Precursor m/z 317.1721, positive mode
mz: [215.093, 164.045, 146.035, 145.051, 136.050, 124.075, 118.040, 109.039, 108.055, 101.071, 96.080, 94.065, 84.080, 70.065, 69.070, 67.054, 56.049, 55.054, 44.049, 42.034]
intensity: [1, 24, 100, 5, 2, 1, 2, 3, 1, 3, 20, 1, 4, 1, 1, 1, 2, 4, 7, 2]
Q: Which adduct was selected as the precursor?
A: [M+H]+
Q: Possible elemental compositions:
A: C15H20N6O2 (+0.2 ppm), C11H25FN2O7 (+0.8 ppm), C10H20F4N6O (+4.3 ppm); 14 CHNOPSFCl formulas within 5 ppm
Q: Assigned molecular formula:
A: C15H20N6O2
Q: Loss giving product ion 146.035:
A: C8H17N3O
Q: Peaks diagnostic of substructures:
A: 84.080 = tetrahydropyridinium (piperidine type)
Q: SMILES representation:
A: CNC(=O)CN1CCC(NC(=O)c2cnn3cccnc23)CC1
Q: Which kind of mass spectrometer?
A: Orbitrap ID-X
Q: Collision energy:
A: 60% (normalized)
